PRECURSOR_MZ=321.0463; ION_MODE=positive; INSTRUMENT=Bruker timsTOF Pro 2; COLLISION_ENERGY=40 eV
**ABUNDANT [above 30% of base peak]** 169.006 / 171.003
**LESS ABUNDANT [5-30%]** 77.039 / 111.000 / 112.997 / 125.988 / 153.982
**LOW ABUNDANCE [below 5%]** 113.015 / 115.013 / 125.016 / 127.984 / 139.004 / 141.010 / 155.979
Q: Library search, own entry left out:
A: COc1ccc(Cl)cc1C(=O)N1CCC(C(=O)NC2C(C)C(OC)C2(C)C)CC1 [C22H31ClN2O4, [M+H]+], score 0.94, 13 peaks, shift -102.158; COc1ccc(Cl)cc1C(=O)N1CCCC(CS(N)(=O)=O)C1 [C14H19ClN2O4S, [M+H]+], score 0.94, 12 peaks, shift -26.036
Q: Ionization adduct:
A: [M+H]+
Q: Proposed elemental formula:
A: C15H13ClN2O2S
Q: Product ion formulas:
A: 153.982 C7H3ClO2+, 111.000 C6H4Cl+, 77.039 C6H5+
Q: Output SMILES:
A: C(=O)(Nc1sc(C)c(C)c1C#N)c1cc(Cl)ccc1OC
